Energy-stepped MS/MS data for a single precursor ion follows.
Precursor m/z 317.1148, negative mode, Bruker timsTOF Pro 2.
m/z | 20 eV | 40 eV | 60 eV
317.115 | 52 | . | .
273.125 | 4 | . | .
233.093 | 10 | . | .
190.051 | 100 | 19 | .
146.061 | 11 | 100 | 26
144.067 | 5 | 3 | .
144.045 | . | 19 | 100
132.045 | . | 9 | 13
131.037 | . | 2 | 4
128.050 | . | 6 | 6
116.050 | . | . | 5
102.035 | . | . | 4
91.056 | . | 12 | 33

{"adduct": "[M-H]-", "formula": "C16H18N2O5", "smiles": "O=C(O)CC1CN(C(=O)CN2Cc3ccccc3C2=O)CCO1"}
